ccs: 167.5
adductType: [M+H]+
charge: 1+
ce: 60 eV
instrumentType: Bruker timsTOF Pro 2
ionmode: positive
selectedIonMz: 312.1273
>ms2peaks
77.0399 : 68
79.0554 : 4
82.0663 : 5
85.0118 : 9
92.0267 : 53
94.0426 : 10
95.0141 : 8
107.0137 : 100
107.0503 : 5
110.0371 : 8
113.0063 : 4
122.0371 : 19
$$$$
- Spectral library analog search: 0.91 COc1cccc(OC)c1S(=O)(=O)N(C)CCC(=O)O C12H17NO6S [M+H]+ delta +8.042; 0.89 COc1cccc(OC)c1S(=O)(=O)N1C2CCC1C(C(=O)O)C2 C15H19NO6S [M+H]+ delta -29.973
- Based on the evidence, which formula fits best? C15H21NO4S
- What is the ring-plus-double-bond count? 6
- Which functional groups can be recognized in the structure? methoxy, sulfonamide, benzene ring, pyrrolidine
- What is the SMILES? C1CC1C1CCN(S(=O)(=O)c2c(OC)cccc2OC)C1
